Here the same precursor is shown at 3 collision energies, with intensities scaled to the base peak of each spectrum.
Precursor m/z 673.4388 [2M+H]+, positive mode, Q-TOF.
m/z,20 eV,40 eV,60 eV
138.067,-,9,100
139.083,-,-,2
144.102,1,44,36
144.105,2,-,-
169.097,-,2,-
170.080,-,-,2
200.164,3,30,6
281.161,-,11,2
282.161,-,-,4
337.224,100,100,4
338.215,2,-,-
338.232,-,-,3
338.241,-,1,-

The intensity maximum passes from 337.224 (C17H29N4O3+) at low energy to 138.067 (C6H8N3O+) at high energy.
FRAGMENTS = 337.224 C17H29N4O3+, 281.161 C13H21N4O3+, 200.164 C11H22NO2+, 144.102 C7H14NO2+, 138.067 C6H8N3O+
FORMULA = C17H28N4O3
SMILES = Cc1cc(NC(=O)N2CC(C(=O)OC(C)(C)C)CCC2C)n(C)n1
